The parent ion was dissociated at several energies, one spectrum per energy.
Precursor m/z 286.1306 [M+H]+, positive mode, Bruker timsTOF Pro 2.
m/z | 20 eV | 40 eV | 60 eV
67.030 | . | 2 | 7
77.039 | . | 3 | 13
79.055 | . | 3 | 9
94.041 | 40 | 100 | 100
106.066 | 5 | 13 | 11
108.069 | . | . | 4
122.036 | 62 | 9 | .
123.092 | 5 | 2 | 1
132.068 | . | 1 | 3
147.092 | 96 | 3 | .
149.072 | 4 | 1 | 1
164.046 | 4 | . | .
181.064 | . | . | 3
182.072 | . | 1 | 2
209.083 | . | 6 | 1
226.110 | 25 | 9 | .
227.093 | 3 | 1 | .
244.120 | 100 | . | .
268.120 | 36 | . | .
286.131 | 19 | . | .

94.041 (C4H4N3+) becomes the base peak at high energy, while 244.120 (C12H14N5O+) holds that role at low energy.
FRAGMENTS: 268.120 C14H14N5O+, 244.120 C12H14N5O+, 226.110 C12H12N5+, 147.092 C9H11N2+, 122.036 C5H4N3O+, 106.066 C7H8N+, 94.041 C4H4N3+, 77.039 C6H5+
FORMULA: C14H15N5O2
SMILES: CC(=O)Nc1cccc(NC(=O)c2nccnc2N)c1C
